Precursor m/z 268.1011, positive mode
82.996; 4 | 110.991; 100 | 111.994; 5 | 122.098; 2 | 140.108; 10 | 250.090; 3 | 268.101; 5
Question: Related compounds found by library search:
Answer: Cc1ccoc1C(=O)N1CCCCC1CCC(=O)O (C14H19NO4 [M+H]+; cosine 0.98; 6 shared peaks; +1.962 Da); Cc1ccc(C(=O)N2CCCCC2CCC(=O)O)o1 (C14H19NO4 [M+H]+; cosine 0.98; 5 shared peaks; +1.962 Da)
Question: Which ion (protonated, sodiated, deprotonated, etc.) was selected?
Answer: [M+H]+
Question: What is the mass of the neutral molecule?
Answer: 267.0929
Question: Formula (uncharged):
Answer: C13H17NO3S
Question: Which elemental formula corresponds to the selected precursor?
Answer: C13H18NO3S+
Question: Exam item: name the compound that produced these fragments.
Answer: 3-[1-(thiophene-2-carbonyl)piperidin-2-yl]propanoic acid
Question: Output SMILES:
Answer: c1csc(C(=O)N2CCCCC2CCC(=O)O)c1
Question: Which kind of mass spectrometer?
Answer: Bruker timsTOF Pro 2
Question: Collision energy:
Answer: stepped 20/40/60 eV
Question: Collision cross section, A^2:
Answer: 155.3
